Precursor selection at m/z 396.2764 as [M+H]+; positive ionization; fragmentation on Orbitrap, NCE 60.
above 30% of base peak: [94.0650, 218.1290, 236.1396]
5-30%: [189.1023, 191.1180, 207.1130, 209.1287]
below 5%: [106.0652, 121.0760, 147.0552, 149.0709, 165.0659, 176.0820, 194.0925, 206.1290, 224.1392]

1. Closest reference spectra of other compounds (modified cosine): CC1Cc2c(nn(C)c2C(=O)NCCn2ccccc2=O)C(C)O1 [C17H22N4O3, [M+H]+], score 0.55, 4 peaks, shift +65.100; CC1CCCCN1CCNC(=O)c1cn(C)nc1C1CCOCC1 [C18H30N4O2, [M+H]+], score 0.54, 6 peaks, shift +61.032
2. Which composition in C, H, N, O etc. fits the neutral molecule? C23H33N5O
3. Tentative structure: CCCn1nc(C(=O)N2CCCCC2)c2c1CCC(NCCc1ccncc1)C2
